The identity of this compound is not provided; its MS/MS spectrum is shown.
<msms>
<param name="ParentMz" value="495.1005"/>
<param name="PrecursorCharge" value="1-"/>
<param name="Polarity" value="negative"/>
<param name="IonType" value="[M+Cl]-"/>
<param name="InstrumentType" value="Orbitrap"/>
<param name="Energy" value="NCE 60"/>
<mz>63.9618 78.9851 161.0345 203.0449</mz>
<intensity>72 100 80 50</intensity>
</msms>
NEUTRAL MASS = 460.1304
PRECURSOR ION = C22H24ClN2O7S-
FRAGMENTS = 63.9618 O2S-
FORMULA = C22H24N2O7S
RDBE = 12
CLASS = Isoindoles and derivatives / Isoindolines
GROUPS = amide; imide; sulfone; methoxy; benzene ring
NAME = Apremilast
SMILES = c12c(NC(C)=O)cccc1C(=O)N(C(CS(C)(=O)=O)c1ccc(OC)c(OCC)c1)C2=O
